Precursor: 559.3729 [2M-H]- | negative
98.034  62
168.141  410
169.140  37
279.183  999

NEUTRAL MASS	280.1899
FORMULA	C14H24N4O2
FRAGMENTS	279.183 C14H23N4O2-, 168.141 C10H18NO-, 98.034 C3H4N3O-
GROUPS	amide
SMILES	n1[nH]c(=O)n(C)c1CNC(=O)C1CC(C)CC(C)(C)C1
INSTRUMENT	Bruker timsTOF Pro 2
COLLISION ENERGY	stepped 20/40/60 eV
CCS	244.5
